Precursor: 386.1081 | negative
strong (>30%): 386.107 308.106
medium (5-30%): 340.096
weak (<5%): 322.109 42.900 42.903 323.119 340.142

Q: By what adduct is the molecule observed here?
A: [M-H]-
Q: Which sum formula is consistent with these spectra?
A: C18H18FN5O2S
Q: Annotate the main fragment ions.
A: 308.106 C17H13FN4O-
Q: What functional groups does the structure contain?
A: methoxy, aniline nitrogen, benzene ring, aryl fluoride
Q: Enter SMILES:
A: COc1cc(F)ccc1-c1ncnc(Nc2cccc(CS(C)(=N)=O)c2)n1
Q: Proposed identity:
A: Atuveciclib
Q: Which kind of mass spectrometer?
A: Orbitrap ID-X
Q: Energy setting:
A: NCE 20
